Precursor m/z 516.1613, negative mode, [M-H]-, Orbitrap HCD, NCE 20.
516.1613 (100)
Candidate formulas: C21H30ClF5N3O2P (+0.3 ppm), C17H28Cl2F3N9O2 (-1.8 ppm), C27H29ClFNO6 (+3.5 ppm), C25H31N3O5S2 (-3.7 ppm), C18H33Cl2N5O8 (-3.9 ppm); 199 CHNOPSFCl formulas within 5 ppm. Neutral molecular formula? C25H31N3O5S2.
